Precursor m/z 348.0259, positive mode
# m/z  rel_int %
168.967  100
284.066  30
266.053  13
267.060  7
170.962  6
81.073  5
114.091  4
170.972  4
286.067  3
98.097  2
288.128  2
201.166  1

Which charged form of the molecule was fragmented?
[M+H]+
Best-fit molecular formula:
C13H18BrNO3S
Composition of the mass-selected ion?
C13H19BrNO3S+
For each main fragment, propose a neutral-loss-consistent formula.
114.091 C6H12NO+
Structural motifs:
alcohol, sulfonamide, benzene ring, aryl bromide
SMILES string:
O=S(=O)(Cc1ccc(Br)cc1)NC1CCCCC1O
Which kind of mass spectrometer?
Bruker timsTOF Pro 2
Energy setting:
20 eV
Collision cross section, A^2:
178.4
